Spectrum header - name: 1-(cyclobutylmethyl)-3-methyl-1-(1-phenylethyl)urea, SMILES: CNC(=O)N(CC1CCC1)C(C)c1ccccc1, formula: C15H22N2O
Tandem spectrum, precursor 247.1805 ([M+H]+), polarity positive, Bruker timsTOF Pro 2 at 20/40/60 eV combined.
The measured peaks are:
Big peaks (> 30 %): 105.071, 143.118 | Mid-size peaks (5–30 %): 77.040, 103.055, 79.055, 247.182 | Small peaks (≤ 5 %): 86.098
